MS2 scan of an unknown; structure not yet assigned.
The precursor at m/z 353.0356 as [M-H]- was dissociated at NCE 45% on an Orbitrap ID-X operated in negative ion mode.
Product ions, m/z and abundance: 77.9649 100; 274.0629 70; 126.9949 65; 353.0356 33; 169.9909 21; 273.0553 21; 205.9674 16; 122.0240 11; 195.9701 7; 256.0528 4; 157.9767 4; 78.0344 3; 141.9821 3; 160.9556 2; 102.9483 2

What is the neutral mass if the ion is [M-H]-? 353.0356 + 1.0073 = 354.0429 Da.
5 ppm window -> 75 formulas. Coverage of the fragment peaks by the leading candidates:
C10H16Cl2N6O2S -1.1 ppm, 98%
C12H17F2N2O2PS2 -2.4 ppm, 97%
C15H15ClN2O4S -3.5 ppm, 99%
Fragment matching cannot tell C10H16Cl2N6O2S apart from C15H15ClN2O4S; the correct formula is C15H15ClN2O4S (-3.5 ppm, RDBE 9).
Observed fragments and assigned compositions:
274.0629 C15H13ClNO2-, loss of HNO2S
273.0553 C15H12ClNO2-, loss of H2NO2S
169.9909 C6H4NO3S-, loss of C9H10ClNO
126.9949 C6H4ClO-, loss of C9H10N2O3S
77.9649 NO2S-, loss of C15H14ClNO2
To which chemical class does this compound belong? Benzene and substituted derivatives / Anilides
Answer: Xipamide; C15H15ClN2O4S; Cc1cccc(C)c1NC(=O)c1cc(S(N)(=O)=O)c(Cl)cc1O
